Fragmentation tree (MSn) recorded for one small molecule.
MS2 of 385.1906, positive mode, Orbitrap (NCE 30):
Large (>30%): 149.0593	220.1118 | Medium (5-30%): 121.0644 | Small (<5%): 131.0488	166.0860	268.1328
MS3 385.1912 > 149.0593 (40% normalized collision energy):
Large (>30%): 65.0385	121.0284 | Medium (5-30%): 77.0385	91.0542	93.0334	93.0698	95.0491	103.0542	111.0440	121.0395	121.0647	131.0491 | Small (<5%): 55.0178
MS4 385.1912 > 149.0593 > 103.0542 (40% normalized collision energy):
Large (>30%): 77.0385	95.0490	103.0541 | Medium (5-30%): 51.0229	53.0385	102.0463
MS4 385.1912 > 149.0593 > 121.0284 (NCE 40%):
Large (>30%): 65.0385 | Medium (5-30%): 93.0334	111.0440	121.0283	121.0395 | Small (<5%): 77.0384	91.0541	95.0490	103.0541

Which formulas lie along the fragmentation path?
C25H25N2O2+ -(C16H16N2)-> C9H9O2+ -(CH2O2)-> C8H7+
C25H25N2O2+ -(C16H16N2)-> C9H9O2+ -(C2H4)-> C7H5O2+
1. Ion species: [M+H]+
2. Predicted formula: C25H24N2O2
3. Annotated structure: CCOc1ccccc1C(=O)NCC(c1ccccc1)c1c[nH]c2ccccc12
